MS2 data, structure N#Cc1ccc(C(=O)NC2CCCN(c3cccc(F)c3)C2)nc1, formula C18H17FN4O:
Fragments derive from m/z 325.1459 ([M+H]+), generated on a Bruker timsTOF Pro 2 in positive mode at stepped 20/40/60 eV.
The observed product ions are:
abundant (>30%): 178.103 [C11H13FN+], 325.147 [C18H18FN4O+]
less abundant (5-30%): 95.029 [C6H4F+], 103.029 [C6H3N2+], 122.040 [C7H5FN+], 124.056 [C7H7FN+], 136.056 [C8H7FN+], 148.056 [C9H7FN+], 150.072 [C9H9FN+], 176.087 [C11H11FN+]
low abundance (<5%): 109.045 [C7H6F+], 135.049 [C8H6FN+], 162.072 [C10H9FN+], 163.079 [C10H10FN+], 214.098 [C12H12N3O+]
Ion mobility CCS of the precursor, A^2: 185.8
